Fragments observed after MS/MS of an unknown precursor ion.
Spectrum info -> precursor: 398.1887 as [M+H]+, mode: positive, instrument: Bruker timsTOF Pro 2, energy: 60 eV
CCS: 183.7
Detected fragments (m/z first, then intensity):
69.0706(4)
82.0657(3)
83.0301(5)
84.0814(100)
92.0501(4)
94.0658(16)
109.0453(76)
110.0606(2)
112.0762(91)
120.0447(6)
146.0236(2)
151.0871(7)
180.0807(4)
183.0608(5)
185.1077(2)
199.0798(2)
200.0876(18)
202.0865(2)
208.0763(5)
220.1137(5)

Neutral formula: C22H24FN3O3. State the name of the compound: 1-[2-(4-fluorophenyl)acetyl]-N-[3-(methylcarbamoyl)phenyl]piperidine-3-carboxamide. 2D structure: CNC(=O)c1cccc(NC(=O)C2CCCN(C(=O)Cc3ccc(F)cc3)C2)c1.
